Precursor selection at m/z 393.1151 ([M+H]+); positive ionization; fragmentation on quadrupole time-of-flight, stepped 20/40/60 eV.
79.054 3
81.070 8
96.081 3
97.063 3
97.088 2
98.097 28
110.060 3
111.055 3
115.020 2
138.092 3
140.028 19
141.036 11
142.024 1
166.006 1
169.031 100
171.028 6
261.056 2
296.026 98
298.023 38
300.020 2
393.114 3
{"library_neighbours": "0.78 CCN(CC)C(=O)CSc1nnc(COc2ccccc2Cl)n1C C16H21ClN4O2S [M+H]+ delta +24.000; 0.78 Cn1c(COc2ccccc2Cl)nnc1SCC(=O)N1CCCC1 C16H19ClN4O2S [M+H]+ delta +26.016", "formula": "C18H21ClN4O2S", "precursor_ion": "C18H22ClN4O2S+", "smiles": "CN(C(=O)CSc1nnc(COc2ccccc2Cl)n1C)C1=CCCC1"}
